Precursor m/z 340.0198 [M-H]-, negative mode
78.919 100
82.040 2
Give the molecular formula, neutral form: C14H16BrNO4. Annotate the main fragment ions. 78.919 Br-. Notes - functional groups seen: carboxylic acid; amide; methoxy; benzene ring; pyrrolidine; aryl bromide. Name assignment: 1-(2-bromo-5-methoxybenzoyl)-3-methylpyrrolidine-3-carboxylic acid. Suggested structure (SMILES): COc1ccc(Br)c(C(=O)N2CCC(C)(C(=O)O)C2)c1. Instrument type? Bruker timsTOF Pro 2. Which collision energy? 60 eV. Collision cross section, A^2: 167.9.
